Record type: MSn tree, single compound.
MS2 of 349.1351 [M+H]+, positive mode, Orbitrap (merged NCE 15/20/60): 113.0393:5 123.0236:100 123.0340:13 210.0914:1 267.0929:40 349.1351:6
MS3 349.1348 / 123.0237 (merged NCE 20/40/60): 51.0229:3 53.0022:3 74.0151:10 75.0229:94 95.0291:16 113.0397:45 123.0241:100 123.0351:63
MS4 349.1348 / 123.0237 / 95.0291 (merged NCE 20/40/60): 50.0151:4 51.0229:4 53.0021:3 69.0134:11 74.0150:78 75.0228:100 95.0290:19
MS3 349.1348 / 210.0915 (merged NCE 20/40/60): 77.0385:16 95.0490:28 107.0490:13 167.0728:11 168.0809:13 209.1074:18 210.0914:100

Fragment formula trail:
C21H18FN2O2+, minus C14H14N2O gives C7H4FO+, minus CO gives C6H4F+
C21H18FN2O2+, minus C7H6FNO gives C14H12NO+
Formula	C21H17FN2O2
Smiles	Cc1ccc(C2CC(c3ccccc3)=NN2C(=O)c2ccc(F)cc2)o1
Name	1-(4-fluorobenzoyl)-5-(5-methyl-2-furyl)-3-phenyl-4,5-dihydro-1H-pyrazole
